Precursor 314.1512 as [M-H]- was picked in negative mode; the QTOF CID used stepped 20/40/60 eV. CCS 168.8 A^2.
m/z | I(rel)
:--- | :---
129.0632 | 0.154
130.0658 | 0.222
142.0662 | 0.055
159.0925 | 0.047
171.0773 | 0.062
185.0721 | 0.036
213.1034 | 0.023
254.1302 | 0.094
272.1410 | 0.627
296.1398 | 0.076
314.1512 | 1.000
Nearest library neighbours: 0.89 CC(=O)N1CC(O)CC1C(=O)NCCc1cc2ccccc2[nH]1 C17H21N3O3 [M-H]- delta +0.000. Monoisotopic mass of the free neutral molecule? 315.1583. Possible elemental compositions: C17H21N3O3 (+0.6 ppm), C12H24F3N3OS (-2.4 ppm), C11H23F2N3O5 (-6.7 ppm), C8H26N7O2PS (-6.8 ppm); 34 CHNOPSFCl formulas within 10 ppm. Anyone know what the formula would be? C17H21N3O3. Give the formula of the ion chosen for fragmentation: C17H20N3O3-. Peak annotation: 296.1398 C17H18N3O2-; 272.1410 C15H18N3O2-; 254.1302 C15H16N3O-; 185.0721 C11H9N2O-; 171.0773 C7H11N2O3-; 159.0925 C10H11N2-; 142.0662 C10H8N-; 130.0658 C9H8N-. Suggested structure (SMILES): C(Cc1cccc2[nH]ccc12)NC(=O)C1CC(O)CN1C(C)=O.
